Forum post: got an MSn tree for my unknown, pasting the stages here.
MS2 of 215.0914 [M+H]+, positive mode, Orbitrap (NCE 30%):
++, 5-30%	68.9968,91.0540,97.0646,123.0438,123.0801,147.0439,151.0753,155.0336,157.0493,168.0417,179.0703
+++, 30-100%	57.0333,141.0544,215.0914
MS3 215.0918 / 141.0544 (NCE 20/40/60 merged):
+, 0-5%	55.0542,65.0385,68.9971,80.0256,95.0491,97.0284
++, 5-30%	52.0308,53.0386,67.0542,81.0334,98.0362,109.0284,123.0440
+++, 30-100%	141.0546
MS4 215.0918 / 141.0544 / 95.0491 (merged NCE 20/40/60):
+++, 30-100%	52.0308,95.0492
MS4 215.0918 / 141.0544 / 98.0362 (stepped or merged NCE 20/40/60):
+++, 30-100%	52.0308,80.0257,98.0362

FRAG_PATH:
C10H15O5+, minus C3H6O2 gives C7H9O3+, minus CH2O2 gives C6H7O+
C10H15O5+, minus C3H6O2 gives C7H9O3+, minus C2H3O gives C5H6O2+
Formula	C10H14O5
Class	Organoheterocyclic compounds > Pyrans > Pyranones and derivatives
Name	(-)-annularin C
Smiles	C(O)c1c(OC)cc(=O)oc1C(O)CC
